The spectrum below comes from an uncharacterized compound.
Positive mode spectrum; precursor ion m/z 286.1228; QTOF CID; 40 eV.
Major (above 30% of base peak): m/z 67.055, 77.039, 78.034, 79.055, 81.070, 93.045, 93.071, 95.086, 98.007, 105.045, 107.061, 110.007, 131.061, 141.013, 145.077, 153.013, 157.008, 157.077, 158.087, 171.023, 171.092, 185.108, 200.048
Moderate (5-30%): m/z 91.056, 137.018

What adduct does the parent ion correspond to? [M+H]+. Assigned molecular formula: C12H19N3O3S. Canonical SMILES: CC1(O)CCCN(c2ncccc2S(N)(=O)=O)CC1.
